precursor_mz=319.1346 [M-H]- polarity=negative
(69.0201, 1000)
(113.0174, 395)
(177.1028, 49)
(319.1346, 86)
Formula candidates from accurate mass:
C14H20N6OS (-0.2 ppm), C13H22ClFN4O2 (+1.1 ppm), C18H21FO4 (-1.6 ppm), C16H21ClN4O (+4.6 ppm); 21 CHNOPSFCl formulas within 5 ppm
MolecularFormula:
C14H20N6OS
Output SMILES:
Cc1cnc(NC(=O)CC2(Cn3cnnn3)CCCCC2)s1
Which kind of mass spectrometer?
Orbitrap ID-X
CE:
NCE 30
